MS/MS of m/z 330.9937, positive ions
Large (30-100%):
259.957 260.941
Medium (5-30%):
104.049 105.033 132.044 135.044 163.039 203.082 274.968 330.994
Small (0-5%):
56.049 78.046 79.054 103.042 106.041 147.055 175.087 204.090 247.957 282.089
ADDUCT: [M+H]+
NEUTRAL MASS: 329.9865
FORMULA: C11H11IN2O2
FRAGMENTS: 274.968 C8H8IN2O+; 203.082 C11H11N2O2+; 106.041 C7H6O+; 105.033 C7H5O+; 78.046 C6H6+
NEUTRAL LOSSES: HI (hydrogen iodide) to 203.082
GROUPS: methoxy, benzene ring
SMILES: CCc1nnc(-c2ccc(OC)c(I)c2)o1
INSTRUMENT: Orbitrap ID-X
COLLISION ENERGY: NCE 45
